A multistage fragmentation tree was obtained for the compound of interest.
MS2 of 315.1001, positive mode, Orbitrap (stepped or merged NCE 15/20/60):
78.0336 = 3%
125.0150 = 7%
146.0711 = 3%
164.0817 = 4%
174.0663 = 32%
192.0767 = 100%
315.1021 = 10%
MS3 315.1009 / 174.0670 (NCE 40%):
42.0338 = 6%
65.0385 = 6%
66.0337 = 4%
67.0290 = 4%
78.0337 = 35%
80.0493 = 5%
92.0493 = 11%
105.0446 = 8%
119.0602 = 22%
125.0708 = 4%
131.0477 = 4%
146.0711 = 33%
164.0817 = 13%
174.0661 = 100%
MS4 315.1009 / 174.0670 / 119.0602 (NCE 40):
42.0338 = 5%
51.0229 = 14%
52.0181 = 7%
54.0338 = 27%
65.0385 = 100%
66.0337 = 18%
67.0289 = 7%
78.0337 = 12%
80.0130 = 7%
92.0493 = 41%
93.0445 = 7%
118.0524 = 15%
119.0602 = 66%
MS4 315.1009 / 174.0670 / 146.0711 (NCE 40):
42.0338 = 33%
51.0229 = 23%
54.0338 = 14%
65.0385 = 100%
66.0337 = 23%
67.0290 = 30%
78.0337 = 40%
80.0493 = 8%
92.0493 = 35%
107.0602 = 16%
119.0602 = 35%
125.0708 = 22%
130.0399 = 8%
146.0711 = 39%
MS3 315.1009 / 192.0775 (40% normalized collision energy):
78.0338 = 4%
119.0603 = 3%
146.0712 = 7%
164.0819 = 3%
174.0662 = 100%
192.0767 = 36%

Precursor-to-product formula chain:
C16H16ClN4O+, minus C7H8ClN gives C9H8N3O+, minus C2HNO gives C7H7N2+
C16H16ClN4O+, minus C7H8ClN gives C9H8N3O+, minus CO gives C8H8N3+
{"adduct": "[M+H]+", "formula": "C16H15ClN4O", "smiles": "Cc1cc(C)n2ncc(C(=O)NCc3ccc(Cl)cc3)c2n1"}
